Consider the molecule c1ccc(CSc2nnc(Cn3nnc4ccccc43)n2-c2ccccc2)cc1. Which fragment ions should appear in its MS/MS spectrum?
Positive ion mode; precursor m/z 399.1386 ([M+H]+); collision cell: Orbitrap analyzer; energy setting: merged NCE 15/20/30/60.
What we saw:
+++ (> 30 %): 91.0539 [C7H7+] 210.1025 399.1385 [C22H19N6S+] | ++ (5–30 %): 190.0432 [C9H8N3S+] 281.0984 [C16H15N3S+] 371.1322 149.0164 280.0864 | + (≤ 5 %): 148.0753 65.0382
